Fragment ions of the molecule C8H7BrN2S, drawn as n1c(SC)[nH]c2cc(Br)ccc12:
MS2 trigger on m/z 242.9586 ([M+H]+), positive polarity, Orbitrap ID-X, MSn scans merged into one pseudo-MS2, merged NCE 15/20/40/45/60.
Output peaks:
# strong (30-100%)
149.0168 [C7H5N2S+] 227.9352 [C7H5BrN2S+] 242.9584 [C8H8BrN2S+]
# medium (5-30%)
105.0447 122.0059 131.0603 195.9631 [C7H5BrN2+]
# weak (0-5%)
63.0229 78.0338 90.0338 94.9950 164.0403 [C8H8N2S+]
